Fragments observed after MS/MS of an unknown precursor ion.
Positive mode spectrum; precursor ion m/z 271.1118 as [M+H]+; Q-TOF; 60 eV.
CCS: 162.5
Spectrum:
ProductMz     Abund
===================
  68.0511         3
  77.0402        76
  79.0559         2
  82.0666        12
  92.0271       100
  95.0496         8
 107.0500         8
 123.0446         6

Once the [M+H]+ adduct is accounted for, M = 271.1118 - 1.0073 = 270.1045 Da.
Accurate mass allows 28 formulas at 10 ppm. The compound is C12H18N2O3S (+2.6 ppm, 5 rings plus double bonds).
Assigned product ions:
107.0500 C7H7O+, loss of C5H12N2O2S
95.0496 C6H7O+, loss of C6H12N2O2S
92.0271 C6H4O+, loss of C6H15N2O2S
82.0666 C5H8N+, loss of C7H11NO3S
77.0402 C6H5+, loss of C6H14N2O3S; phenyl
Putative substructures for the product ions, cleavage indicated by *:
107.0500 *c1ccc(OC)cc1
95.0496 *Oc1ccc(*)cc1
92.0271 *Oc1ccc(*)cc1
82.0666 *CC1CCN(*)C1
Best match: COc1ccc(S(=O)(=O)N2CCC(CN)C2)cc1 [C12H18N2O3S]
Stereochemistry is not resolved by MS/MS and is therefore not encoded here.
